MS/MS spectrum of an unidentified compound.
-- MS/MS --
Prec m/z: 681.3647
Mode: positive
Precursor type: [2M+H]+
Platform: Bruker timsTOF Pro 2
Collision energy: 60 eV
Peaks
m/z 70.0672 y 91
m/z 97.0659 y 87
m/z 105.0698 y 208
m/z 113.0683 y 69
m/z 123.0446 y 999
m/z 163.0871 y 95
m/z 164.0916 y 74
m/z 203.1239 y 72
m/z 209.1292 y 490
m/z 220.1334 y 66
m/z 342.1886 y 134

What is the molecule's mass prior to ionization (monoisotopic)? 340.1787
The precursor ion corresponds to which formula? C40H49N4O6+
Fragment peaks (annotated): 209.1292 C11H17N2O2+, 163.0871 C9H11N2O+, 123.0446 C7H7O2+, 105.0698 C8H9+, 97.0659 C6H9O+
Formula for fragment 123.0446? C7H7O2+
Q: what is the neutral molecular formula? C20H24N2O3
Unsaturation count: 10
What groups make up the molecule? amide, benzene ring, pyrrolidine, furan
Proposed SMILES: Cc1cc(C)c(C(=O)NC2CCN(C(=O)CCc3ccccc3)C2)o1
